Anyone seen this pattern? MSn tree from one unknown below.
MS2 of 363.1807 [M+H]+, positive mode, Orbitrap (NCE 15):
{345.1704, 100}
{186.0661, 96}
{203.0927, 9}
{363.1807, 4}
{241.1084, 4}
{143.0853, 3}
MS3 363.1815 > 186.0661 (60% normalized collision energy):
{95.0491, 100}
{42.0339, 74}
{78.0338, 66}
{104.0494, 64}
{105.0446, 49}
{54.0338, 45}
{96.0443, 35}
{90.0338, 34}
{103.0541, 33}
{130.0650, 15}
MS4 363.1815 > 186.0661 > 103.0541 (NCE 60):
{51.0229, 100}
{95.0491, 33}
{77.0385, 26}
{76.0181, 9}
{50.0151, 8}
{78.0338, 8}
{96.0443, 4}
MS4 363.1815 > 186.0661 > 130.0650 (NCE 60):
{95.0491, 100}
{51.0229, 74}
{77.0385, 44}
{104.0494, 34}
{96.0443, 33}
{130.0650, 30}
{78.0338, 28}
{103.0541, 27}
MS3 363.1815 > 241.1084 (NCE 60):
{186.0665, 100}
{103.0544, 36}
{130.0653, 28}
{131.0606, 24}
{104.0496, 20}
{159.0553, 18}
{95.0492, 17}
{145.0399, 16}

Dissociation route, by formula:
C21H23N4O2+ -(C11H15NO)-> C10H8N3O+ -(C2HN3O)-> C8H7+
C21H23N4O2+ -(C11H15NO)-> C10H8N3O+ -(CN2O)-> C9H8N+
C21H23N4O2+ -(C8H10O)-> C13H13N4O+
Formula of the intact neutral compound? C21H22N4O2. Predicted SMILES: c1ccc(C(O)C2(CNC(=O)c3cn(C)nc3-c3cccnc3)CC2)cc1.
